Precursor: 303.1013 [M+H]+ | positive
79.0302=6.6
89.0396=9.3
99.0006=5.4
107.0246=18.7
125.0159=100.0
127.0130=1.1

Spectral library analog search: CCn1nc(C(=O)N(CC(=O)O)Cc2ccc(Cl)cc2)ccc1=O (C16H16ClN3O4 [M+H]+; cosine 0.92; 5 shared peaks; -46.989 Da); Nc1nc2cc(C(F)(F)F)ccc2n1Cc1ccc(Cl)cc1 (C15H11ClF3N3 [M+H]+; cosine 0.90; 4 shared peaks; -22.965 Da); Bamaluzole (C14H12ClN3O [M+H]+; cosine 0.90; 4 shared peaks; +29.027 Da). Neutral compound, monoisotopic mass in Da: 302.0934. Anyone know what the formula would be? C15H15ClN4O. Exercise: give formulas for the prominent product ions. 125.0159 C7H6Cl+; 89.0396 C7H5+. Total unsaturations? 10. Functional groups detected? benzene ring, pyrimidine, aryl chloride. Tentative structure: CCC(Nc1ncnc2onc(C)c12)c1ccc(Cl)cc1. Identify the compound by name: N-[1-(4-chlorophenyl)propyl]-3-methyl-[1,2]oxazolo[5,4-d]pyrimidin-4-amine. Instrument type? Bruker timsTOF Pro 2. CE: 60 eV. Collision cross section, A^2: 174.3.
